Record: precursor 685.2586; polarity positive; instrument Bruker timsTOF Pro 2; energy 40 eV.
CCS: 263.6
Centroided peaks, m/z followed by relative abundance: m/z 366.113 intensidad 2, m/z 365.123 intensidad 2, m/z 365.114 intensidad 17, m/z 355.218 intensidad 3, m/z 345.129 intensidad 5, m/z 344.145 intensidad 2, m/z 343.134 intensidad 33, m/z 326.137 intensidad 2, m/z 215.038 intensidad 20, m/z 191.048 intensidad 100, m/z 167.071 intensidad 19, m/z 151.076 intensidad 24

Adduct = [2M+H]+
Formula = C15H22N2O5S
Smiles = COc1cc(C)c(S(=O)(=O)NC2CCCCNC2=O)cc1OC
